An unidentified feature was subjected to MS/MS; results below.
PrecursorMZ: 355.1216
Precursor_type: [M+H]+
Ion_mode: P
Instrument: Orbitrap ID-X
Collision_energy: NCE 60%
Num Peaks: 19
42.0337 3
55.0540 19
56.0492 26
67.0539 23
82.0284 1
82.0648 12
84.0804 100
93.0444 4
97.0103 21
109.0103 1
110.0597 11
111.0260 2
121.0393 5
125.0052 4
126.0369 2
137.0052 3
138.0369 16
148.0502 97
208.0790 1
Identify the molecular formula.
C18H18N4O2S
Which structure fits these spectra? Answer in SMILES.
O=C(Cc1cccs1)N1CCC(n2cnc3ncccc3c2=O)CC1
